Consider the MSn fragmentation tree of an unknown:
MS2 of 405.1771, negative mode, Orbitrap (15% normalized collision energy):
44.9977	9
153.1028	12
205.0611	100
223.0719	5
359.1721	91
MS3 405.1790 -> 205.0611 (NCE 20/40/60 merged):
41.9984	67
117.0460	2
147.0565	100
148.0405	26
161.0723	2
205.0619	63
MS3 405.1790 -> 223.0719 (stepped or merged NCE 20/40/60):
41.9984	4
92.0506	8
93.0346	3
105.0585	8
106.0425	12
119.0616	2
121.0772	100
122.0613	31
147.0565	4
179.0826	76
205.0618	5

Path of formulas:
C19H25N4O6- -(C9H16N2O3)-> C10H9N2O3-
Adduct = [M+HCOO]-
Formula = C18H24N4O4
Smiles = NC(=O)COc1cccc(CNC(=O)N2CCCC2C(=O)NC2CC2)c1
